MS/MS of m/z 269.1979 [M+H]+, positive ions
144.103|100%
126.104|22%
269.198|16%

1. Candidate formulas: C10H25FN4O3 (-1.7 ppm), C13H24N4O2 (+2.6 ppm), C8H25ClN8 (+5.8 ppm)
2. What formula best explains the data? C13H24N4O2
3. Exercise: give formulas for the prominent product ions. 144.103 C7H14NO2+; 126.104 C6H12N3+
4. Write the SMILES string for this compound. CCCn1c(C)nnc1CN1CC(OC)CC1CO
5. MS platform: Bruker timsTOF Pro 2
6. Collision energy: 20 eV
7. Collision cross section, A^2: 162.0
